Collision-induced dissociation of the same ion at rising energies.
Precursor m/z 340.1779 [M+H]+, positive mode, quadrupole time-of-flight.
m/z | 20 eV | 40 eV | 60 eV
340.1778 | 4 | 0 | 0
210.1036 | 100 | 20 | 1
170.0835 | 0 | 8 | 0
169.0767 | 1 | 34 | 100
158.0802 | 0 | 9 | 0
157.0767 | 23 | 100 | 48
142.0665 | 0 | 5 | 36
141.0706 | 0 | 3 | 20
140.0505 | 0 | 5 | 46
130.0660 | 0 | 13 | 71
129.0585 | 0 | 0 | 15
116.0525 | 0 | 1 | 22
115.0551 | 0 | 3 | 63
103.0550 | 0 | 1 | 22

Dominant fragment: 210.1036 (C13H12N3+) at low energy, 169.0767 (C11H9N2+) at high energy.
Fragments	210.1036 C13H12N3+, 169.0767 C11H9N2+, 157.0767 C10H9N2+, 142.0665 C10H8N+, 140.0505 C10H6N+
Formula	C18H21N5O2
Smiles	c1c(CN2CCOC(C(N)=O)C2)c(-c2ccccc2)nn1CCC#N
